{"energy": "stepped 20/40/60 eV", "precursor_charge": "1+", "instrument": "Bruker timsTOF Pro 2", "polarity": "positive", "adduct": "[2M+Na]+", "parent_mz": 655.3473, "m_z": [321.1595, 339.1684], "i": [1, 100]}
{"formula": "C18H24N2O3", "fragments": "339.1684 C18H24N2NaO3+", "rdbe": "8"}
